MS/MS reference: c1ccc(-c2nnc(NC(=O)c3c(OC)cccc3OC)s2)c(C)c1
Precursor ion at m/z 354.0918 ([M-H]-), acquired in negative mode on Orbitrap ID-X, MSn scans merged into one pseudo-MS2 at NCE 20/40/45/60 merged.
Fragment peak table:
205.061	100.0
354.091	26.0 C18H16N3O3S-
190.038	24.4
92.027	9.3 C6H4O-
120.022	8.5 C7H4O2-
40.007	6.1
137.061	3.3 C8H9O2-
135.009	3.0
